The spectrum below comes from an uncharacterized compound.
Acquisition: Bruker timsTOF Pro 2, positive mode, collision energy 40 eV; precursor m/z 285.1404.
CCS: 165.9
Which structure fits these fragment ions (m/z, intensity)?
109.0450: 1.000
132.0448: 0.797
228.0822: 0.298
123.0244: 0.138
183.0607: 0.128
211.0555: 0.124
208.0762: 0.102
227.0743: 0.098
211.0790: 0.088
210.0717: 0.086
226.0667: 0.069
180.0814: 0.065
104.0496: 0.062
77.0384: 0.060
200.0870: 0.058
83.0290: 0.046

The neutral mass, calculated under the [M+H]+ assumption, is 285.1404 - 1.0073 = 284.1331 Da.
26 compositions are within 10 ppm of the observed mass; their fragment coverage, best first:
C17H17FN2O +2.2 ppm, 100%
C10H14F2N8 +7.7 ppm, 66%
C14H18F2N2O2 -1.8 ppm, 65%
C14H21FN2OS -9.6 ppm, 65%
With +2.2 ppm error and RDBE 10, C17H17FN2O fits the fragments better than the alternatives.
Explained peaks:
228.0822 C14H11FNO+, loss of C3H7N
227.0743 C14H10FNO+, loss of C3H8N
211.0790 C14H10FN+, loss of C3H8NO
211.0555 C14H8FO+, loss of C3H10N2
210.0717 C14H9FN+, loss of C3H9NO
208.0762 C14H10NO+, loss of C3H8FN
183.0607 C13H8F+, loss of C4H10N2O
132.0448 C8H6NO+, loss of C9H12FN
109.0450 C7H6F+, loss of C10H12N2O; fluorobenzyl
The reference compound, O=C(NC1CC1)c1ccccc1NCc1cccc(F)c1, has the formula C17H17FN2O.
